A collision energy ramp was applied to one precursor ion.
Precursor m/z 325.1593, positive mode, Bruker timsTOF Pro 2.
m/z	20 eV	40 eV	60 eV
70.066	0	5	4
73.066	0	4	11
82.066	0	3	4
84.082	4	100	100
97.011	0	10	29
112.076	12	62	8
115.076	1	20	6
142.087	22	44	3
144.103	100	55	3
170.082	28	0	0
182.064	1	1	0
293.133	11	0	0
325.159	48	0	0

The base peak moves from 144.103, C7H14NO2+, at the lowest energy to 84.082, C5H10N+, at the highest.
- What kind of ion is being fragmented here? [M+H]+
- Assigned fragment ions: 293.133 C15H21N2O2S+, 170.082 C8H12NO3+, 144.103 C7H14NO2+, 142.087 C7H12NO2+, 115.076 C6H11O2+, 112.076 C6H10NO+, 97.011 C5H5S+, 84.082 C5H10N+
- Composition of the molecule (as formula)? C16H24N2O3S
- Molecular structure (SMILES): COC(=O)C1CCCN(C(=O)NCC(C)Cc2cccs2)C1
- Putative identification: methyl 1-{[2-methyl-3-(thiophen-2-yl)propyl]carbamoyl}piperidine-3-carboxylate
